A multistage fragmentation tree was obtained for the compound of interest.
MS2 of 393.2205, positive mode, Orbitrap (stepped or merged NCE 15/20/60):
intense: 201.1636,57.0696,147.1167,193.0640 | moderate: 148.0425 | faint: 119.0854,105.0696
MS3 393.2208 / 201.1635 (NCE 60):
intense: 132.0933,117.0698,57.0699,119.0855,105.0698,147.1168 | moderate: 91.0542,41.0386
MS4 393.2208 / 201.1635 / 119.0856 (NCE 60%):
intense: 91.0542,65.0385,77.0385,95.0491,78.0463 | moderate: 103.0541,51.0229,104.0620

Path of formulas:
C21H33N2O3S+, minus C6H12N2O3S gives C15H21+, minus C6H10 gives C9H11+
Adduct: [M+H]+
Formula: C21H32N2O3S
Smiles: CC(C)(C)c1ccc(C2(NC(=O)CN3CCS(=O)(=O)CC3)CCCC2)cc1
